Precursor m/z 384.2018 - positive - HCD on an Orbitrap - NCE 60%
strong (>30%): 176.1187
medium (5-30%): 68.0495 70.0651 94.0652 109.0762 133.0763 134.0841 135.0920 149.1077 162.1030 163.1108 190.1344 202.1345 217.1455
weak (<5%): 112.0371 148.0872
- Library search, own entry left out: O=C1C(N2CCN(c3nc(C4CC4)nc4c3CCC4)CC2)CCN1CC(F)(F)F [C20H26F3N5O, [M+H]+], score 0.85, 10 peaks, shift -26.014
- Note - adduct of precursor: [M+H]+
- Theoretical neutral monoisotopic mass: 383.1933
- Which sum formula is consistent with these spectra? C18H24F3N5O
- Which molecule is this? 3-[4-(2-cyclopropyl-6-methylpyrimidin-4-yl)piperazin-1-yl]-1-(2,2,2-trifluoroethyl)pyrrolidin-2-one
- Structure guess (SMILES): Cc1cc(N2CCN(C3CCN(CC(F)(F)F)C3=O)CC2)nc(C2CC2)n1
